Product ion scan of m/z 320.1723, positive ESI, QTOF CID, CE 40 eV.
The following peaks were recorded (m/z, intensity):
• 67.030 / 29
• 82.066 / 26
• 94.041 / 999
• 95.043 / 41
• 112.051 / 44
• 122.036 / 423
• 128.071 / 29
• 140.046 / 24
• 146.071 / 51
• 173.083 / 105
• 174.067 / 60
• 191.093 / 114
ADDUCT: [M+H]+
FORMULA: C15H21N5O3
NAME: 2-{[3-(3-aminopyrazine-2-amido)cyclobutyl](cyclopropylmethyl)amino}acetic acid
SMILES: C1CC1CN(CC(=O)O)C1CC(NC(=O)c2nccnc2N)C1
